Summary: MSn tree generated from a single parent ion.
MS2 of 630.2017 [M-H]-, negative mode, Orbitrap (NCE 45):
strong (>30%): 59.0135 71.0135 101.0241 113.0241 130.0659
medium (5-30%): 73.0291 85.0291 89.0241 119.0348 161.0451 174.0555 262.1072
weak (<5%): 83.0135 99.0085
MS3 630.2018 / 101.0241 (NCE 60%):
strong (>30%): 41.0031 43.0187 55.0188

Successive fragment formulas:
C27H36NO16-, minus C23H31NO13 gives C4H5O3-
Which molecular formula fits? C27H37NO16. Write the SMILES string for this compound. c1cccc2c1c(CC(=O)O)cn2C1OCC(OC2OC(CO)C(O)C(O)C2O)C(O)C1OC1OC(CO)C(O)C(O)C1O.
